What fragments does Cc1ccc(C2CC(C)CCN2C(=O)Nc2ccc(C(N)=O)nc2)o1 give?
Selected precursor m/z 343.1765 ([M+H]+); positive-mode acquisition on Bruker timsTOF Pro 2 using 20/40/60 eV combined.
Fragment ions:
strong (>30%): 95.049 119.024 164.046 206.118 326.150 343.177
medium (5-30%): 98.097 147.019 163.113 164.108 180.139 244.109
weak (<5%): 121.040 122.061 135.081 148.076 161.097 163.076 178.123
Ion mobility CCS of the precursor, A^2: 188.4
